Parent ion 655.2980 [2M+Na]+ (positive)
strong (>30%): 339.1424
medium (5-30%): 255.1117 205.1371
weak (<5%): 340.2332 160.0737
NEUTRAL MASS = 316.1535
FORMULA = C16H20N4O3
PRECURSOR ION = C32H40N8NaO6+
FRAGMENTS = 339.1424 C16H20N4NaO3+
SMILES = Cc1nc(C2(NC(=O)c3noc4c3CCCCC4)CCC2)no1
NAME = N-[1-(5-methyl-1,2,4-oxadiazol-3-yl)cyclobutyl]-4H,5H,6H,7H,8H-cyclohepta[d][1,2]oxazole-3-carboxamide
INSTRUMENT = Bruker timsTOF Pro 2
COLLISION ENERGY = 60 eV
CCS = 250.2
